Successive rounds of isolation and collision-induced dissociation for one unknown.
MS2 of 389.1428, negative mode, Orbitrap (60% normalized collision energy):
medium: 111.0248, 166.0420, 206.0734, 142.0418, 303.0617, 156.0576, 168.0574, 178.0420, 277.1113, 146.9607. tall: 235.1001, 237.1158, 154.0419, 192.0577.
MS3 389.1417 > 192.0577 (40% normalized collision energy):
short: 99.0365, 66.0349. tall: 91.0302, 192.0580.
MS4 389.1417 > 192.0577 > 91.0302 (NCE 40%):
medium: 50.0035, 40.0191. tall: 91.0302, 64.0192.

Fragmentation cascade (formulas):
C19H19F2N4O3- -(C10H12FNO2)-> C9H7FN3O- -(C4H4FNO)-> C5H3N2-
{"adduct": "[M-H]-", "formula": "C19H20F2N4O3", "smiles": "n1c(N2CC3CN(C(=O)COc4ccccc4F)CC3C2)[nH]c(=O)c(F)c1C"}
